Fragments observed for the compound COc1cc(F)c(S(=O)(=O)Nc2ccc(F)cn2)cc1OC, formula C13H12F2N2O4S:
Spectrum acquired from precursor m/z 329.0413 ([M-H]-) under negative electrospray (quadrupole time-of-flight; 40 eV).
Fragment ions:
strong (>30%): 167.0245 187.0308 195.0195 215.0261 229.0412 249.0135 [C11H6FN2O2S-] 293.0045 [C12H6FN2O4S-]
medium (5-30%): 111.0363 [C5H4FN2-] 160.0199 165.0453 182.0475 188.0147 201.0470 209.0360 235.0326 265.0089 [C11H6FN2O3S-]
Ion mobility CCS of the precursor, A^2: 243.4
